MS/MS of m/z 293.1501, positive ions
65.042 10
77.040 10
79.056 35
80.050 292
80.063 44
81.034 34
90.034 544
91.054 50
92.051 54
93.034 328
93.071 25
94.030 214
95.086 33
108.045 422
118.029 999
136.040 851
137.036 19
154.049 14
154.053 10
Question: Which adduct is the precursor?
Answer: [M+H]+
Question: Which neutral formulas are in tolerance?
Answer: C15H20N2O4 (+1.8 ppm), C13H22F2N2OS (+2.5 ppm), C18H19F3 (-3.6 ppm), C14H25ClO4 (-4.5 ppm); 23 CHNOPSFCl formulas within 10 ppm
Question: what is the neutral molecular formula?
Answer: C15H20N2O4
Question: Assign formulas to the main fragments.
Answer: 136.040 C7H6NO2+, 118.029 C7H4NO+, 90.034 C6H4N+
Question: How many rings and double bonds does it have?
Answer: 7
Question: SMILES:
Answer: CCC1(NC(=O)c2ccc(C(=O)O)c(C)n2)CCOCC1
Question: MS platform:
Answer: Bruker timsTOF Pro 2
Question: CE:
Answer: 60 eV
Question: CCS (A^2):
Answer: 169.8
